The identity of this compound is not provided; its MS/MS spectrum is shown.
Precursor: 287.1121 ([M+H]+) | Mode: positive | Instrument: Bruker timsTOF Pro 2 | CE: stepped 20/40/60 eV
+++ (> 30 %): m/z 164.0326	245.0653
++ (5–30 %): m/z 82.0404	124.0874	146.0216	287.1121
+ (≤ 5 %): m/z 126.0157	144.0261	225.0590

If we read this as [M+H]+, the neutral should be 287.1121 - 1.0073 = 286.1048 Da.
Formula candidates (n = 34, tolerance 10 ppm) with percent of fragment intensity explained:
C13H18O7 -1.5 ppm, 96%
C12H13F3N4O +2.4 ppm, 100%
C10H10N10O +3.2 ppm, 96%
C14H14N4O3 -6.2 ppm, 98%
C9H14N6O5 +7.9 ppm, 98%
Equally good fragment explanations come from C12H13F3N4O and C14H14N4O3. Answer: C12H13F3N4O, with +2.4 ppm error and RDBE 7.
So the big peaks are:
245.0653 C9H8F3N4O+, loss of propene (C3H6)
164.0326 C6H5F3NO+, loss of C6H9N3
146.0216 C6H3F3N+, loss of C6H11N3O
124.0874 C6H10N3+, loss of C6H4F3NO
82.0404 C3H4N3+, loss of C9H10F3NO
Structural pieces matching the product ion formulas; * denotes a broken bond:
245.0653 *n1ncnc1Cn1cc(C(F)(F)F)ccc1=O
164.0326 *n1cc(C(F)(F)F)ccc1=O
124.0874 *Cc1ncnn1C(C)C
82.0404 *Cc1ncnn1*
Identity: 1-{[1-(propan-2-yl)-1H-1,2,4-triazol-5-yl]methyl}-5-(trifluoromethyl)-1,2-dihydropyridin-2-one, C12H13F3N4O, structure n1(C(C)C)ncnc1Cn1cc(C(F)(F)F)ccc1=O.
